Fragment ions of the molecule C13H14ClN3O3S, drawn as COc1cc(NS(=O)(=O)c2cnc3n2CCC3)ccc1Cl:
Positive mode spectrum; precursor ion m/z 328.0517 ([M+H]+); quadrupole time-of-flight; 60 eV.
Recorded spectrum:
small (up to 5%) | 107.061, 77.039, 95.061, 68.051, 108.068, 78.035, 109.077
medium (5 to 30%) | 92.050, 94.066, 128.027, 127.019, 80.050, 122.061
large (over 30%) | 114.011, 157.029, 93.058
Ion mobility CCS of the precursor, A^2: 175.0
